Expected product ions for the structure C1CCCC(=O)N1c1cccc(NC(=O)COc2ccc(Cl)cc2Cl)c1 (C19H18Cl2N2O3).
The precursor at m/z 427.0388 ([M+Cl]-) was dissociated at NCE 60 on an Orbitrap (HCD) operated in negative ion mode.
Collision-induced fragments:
# m/z|Rel. Int.
150.983|0.25
160.956|1.00
201.042|0.05
